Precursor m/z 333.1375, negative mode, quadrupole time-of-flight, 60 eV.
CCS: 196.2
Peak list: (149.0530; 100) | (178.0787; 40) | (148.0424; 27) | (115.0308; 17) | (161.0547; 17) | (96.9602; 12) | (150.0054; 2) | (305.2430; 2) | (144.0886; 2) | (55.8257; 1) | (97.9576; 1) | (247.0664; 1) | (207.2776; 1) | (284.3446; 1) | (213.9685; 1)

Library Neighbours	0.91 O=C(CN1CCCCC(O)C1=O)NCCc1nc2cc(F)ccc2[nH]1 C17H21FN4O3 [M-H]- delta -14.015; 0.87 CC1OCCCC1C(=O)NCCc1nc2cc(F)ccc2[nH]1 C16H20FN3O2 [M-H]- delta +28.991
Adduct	[M-H]-
Neutral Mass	334.1441
Formula	C16H19FN4O3
Fragments	178.0787 C9H9FN3-, 149.0530 C8H6FN2-
Groups	amide; alcohol; benzene ring; pyrrolidine; imidazole; aryl fluoride
Smiles	c1c(F)ccc2[nH]c(CCNC(=O)C3CC(O)CN3C(C)=O)nc12
